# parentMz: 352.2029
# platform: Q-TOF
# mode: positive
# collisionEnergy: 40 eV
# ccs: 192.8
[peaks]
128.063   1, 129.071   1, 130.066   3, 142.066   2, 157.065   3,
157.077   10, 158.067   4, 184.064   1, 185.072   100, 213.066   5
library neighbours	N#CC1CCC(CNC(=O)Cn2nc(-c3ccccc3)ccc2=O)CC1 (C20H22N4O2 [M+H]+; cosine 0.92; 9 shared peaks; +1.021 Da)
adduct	[M+H]+
formula	C21H25N3O2
fragments	213.066 C12H9N2O2+, 185.072 C11H9N2O+, 157.077 C10H9N2+
smiles	O=C(Cn1nc(-c2ccccc2)ccc1=O)NCCC1CC2CCC1C2
